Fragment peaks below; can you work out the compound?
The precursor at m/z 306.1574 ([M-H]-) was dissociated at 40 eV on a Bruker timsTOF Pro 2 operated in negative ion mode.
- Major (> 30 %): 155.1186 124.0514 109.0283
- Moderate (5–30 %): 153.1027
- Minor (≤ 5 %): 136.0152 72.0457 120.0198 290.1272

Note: [M-H]- assumed; M = 306.1574 + 1.0073 = 307.1647 Da.
formula_candidates=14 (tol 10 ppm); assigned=C14H21N5O3; error=+0.8 ppm; rdbe=7
Fragment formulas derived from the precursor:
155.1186 C8H15N2O-, loss of C6H5N3O2
153.1027 C8H13N2O-, loss of C6H7N3O2
136.0152 C5H2N3O2-, loss of C9H18N2O
124.0514 C5H6N3O-, loss of C9H14N2O2
72.0457 C3H6NO-, loss of C11H14N4O2
Substructure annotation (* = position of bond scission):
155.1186 *N1CCC(CC(=O)NC)CC1
153.1027 *N1CCC(CC(=O)NC)CC1
136.0152 *Oc1cc(NC(*)=O)ncn1
124.0514 *Nc1cc(OC)ncn1
Match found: C14H21N5O3 / CNC(=O)CC1CCN(C(=O)Nc2cc(OC)ncn2)CC1
